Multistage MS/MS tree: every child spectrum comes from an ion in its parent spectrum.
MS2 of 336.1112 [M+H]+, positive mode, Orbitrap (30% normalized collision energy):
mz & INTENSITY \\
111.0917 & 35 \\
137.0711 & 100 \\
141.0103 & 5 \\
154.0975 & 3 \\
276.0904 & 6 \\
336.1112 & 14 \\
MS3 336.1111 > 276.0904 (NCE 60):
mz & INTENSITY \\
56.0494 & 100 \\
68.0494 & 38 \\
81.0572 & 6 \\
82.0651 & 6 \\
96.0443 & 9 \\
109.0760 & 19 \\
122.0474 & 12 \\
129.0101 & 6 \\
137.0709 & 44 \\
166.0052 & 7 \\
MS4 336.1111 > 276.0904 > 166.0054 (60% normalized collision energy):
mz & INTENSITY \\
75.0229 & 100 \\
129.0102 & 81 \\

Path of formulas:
C16H19ClN3O3+ -(C2H4O2)-> C14H15ClN3O+ -(C6H10N2)-> C8H5ClNO+
{"formula": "C16H18ClN3O3", "smiles": "Cc1nn(C)c(C)c1C(=O)NC(CC(=O)O)c1cccc(Cl)c1"}
